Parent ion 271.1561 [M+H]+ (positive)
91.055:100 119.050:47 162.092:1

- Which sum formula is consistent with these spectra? C15H18N4O
- Formula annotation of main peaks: 119.050 C8H7O+, 91.055 C7H7+
- Give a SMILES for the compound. n1cn(CCNC(=O)c2ccc(C)cc2)c(C2CC2)n1
- Instrument: Bruker timsTOF Pro 2
- Which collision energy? 60 eV
- Collision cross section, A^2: 165.5
